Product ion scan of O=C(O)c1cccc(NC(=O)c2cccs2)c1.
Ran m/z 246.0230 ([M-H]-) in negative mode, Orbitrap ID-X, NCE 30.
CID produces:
41.9984/103 [CNO-]  82.9959/999 [C4H3S-]  92.0504/552 [C6H6N-]  118.0297/195 [C7H4NO-]  126.0017/252 [C5H4NOS-]  162.0193/878 [C8H4NO3-]  202.0327/778 [C11H8NOS-]  246.0225/106 [C12H8NO3S-]
